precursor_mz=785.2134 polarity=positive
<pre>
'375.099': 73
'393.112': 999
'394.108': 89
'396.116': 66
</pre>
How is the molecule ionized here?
[2M+H]+
Deduce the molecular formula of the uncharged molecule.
C18H20N2O6S
Instrument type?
Bruker timsTOF Pro 2
Energy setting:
20 eV
CCS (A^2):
262.5
